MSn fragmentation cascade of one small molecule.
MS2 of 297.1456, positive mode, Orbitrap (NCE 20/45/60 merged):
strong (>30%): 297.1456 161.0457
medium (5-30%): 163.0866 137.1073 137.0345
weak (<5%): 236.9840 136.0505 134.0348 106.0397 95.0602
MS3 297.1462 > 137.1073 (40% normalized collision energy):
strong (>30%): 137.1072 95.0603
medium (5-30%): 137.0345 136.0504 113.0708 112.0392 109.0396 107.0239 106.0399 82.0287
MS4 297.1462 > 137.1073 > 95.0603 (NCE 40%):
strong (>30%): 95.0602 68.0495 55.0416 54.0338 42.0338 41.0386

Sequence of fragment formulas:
C15H17N6O+ -(C7H4N4O)-> C8H13N2+ -(C3H6)-> C5H7N2+
ADDUCT: [M+H]+
FORMULA: C15H16N6O
SMILES: Cn1nc2c(c1C(=O)Nc1ccc3ncnn3c1)CCCC2
